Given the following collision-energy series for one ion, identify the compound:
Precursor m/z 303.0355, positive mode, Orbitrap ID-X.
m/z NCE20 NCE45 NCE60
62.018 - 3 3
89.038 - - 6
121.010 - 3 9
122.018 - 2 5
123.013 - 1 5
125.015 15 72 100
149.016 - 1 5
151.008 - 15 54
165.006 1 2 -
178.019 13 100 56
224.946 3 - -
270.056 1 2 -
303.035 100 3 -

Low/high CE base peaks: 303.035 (C15H12ClN2OS+) / 125.015 (C7H6Cl+).
1. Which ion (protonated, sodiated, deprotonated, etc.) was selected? [M+H]+
2. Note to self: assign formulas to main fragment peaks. 178.019 C8H6N2OS+; 125.015 C7H6Cl+
3. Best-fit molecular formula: C15H11ClN2OS
4. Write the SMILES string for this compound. O=c1c2ccccc2[nH]c(=S)n1Cc1ccccc1Cl
